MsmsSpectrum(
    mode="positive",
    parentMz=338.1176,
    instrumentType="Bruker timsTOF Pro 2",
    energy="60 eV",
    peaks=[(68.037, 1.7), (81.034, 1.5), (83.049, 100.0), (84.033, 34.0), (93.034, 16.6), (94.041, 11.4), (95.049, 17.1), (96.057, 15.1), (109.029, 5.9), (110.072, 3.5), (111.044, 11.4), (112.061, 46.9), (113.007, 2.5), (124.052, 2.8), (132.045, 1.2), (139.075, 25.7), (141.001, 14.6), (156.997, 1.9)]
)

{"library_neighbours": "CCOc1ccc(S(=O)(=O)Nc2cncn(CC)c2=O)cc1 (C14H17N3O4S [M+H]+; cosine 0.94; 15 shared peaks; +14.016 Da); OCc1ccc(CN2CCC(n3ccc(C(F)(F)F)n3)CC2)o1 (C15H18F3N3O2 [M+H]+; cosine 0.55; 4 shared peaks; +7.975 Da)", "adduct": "[M+H]+", "neutral_mass": "337.1096", "candidate_formulas": "C9H18F3N3O7 (+1.9 ppm), C15H19N3O4S (+2.1 ppm), C10H17ClF5N5 (+3.1 ppm), C16H12FN7O (+4.7 ppm), C10H23ClF2N3O3P (-9.0 ppm); 68 CHNOPSFCl formulas within 10 ppm", "formula": "C15H19N3O4S", "smiles": "CCn1cncc(NS(=O)(=O)c2ccc(OC(C)C)cc2)c1=O"}
